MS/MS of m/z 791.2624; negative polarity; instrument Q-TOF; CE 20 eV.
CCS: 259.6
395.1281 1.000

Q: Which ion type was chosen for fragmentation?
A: [2M-H]-
Q: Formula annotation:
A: C18H24N2O6S
